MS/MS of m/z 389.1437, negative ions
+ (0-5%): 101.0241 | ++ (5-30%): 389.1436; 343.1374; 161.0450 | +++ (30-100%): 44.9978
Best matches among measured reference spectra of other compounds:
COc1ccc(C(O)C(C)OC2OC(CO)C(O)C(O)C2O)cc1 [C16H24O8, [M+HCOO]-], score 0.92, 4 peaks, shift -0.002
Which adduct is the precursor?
[M+HCOO]-
Monoisotopic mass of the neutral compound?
344.1471
Formula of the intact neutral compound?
C16H24O8
For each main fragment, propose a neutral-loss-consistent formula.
343.1374 C16H23O8-; 161.0450 C6H9O5-; 44.9978 CHO2-
Losses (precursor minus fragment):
CH2O2 (formic acid from the adduct) to 343.1374
Q: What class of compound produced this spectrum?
Carbohydrates and carbohydrate conjugates
Structure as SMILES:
COc1ccc(C(OC2OC(CO)C(O)C(O)C2O)C(C)O)cc1
Instrument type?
Orbitrap ID-X
CE:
15% (normalized)
